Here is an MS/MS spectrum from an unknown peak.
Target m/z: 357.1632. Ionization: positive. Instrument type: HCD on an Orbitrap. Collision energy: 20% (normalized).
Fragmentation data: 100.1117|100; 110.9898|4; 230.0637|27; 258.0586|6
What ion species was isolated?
[M+H]+
Neutral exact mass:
356.1558
Parent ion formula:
C20H25N2O2S+
Which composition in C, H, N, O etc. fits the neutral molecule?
C20H24N2O2S
How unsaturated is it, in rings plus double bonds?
10
Functional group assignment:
amide; benzene ring; thiophene
Please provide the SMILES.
CC(C)C1CN(C(=O)C(Cc2ccccc2)NC(=O)c2cccs2)C1
